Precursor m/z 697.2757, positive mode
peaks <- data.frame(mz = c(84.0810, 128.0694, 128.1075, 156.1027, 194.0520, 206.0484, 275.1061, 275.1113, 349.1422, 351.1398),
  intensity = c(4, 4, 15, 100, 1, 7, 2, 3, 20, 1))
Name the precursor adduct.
[2M+H]+
Chemical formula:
C17H21ClN4O2
What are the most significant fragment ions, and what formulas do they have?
349.1422 C17H22ClN4O2+, 206.0484 C10H9ClN3+, 156.1027 C8H14NO2+, 128.1075 C7H14NO+, 128.0694 C6H10NO2+
Any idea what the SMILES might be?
CCOC(=O)C1CCCN1Cc1nnc(-c2ccc(Cl)cc2)n1C
Instrument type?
Bruker timsTOF Pro 2
Collision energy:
60 eV
Collision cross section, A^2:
260.7
